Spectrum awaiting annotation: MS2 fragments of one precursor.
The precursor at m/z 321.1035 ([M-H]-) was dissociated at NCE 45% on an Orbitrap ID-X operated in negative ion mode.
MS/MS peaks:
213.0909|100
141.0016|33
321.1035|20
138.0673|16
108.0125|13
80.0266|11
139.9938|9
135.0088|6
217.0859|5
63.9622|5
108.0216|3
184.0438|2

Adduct [M-H]- -> M = 321.1035 + 1.0073 = 322.1108 Da
Within 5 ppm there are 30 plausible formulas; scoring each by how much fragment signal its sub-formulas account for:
C11H19FN4O4S -1.0 ppm, 98%
C14H18N4O3S +2.5 ppm, 100%
C12H23N2O4PS -2.6 ppm, 90%
C10H17F2N6O2P -3.4 ppm, 95%
C10H22F3N2O2PS +5.0 ppm, 75%
Parsimony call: C14H18N4O3S (+2.5 ppm, RDBE 8) beats C11H19FN4O4S, which covers the fragments equally but needs more heteroatom kinds.
Working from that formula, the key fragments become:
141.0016 C6H5O2S-, loss of C8H12N4O
139.9938 C6H4O2S-, loss of C8H13N4O
138.0673 C6H8N3O-, loss of C8H9NO2S
108.0125 C2H6NO2S-, loss of C12H11N3O
63.9622 O2S-, loss of C14H17N4O
Pretty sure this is N(C)(C)S(=O)(=O)c1ccc(C(=O)Nc2cc(C)nn2C)cc1 - formula checks out as C14H18N4O3S.
